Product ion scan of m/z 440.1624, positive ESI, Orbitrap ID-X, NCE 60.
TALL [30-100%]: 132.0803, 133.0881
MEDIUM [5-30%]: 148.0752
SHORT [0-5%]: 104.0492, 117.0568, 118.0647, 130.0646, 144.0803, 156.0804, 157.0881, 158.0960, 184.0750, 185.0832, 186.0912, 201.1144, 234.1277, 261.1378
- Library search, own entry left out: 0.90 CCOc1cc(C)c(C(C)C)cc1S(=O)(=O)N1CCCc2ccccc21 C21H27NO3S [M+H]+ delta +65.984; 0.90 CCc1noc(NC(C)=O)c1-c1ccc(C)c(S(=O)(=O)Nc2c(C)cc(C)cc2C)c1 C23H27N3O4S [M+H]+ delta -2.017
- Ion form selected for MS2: [M+H]+
- what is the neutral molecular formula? C23H25N3O4S
- Major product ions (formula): 157.0881 C11H11N+, 133.0881 C9H11N+, 132.0803 C9H10N+
- Name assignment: N-{3-ETHYL-4-[4-METHYL-3-(1,2,3,4-TETRAHYDROQUINOLINE-1-SULFONYL)PHENYL]-1,2-OXAZOL-5-YL}ACETAMIDE
- Which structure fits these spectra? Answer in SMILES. CCc1noc(NC(C)=O)c1-c1ccc(C)c(S(=O)(=O)N2CCCc3ccccc32)c1
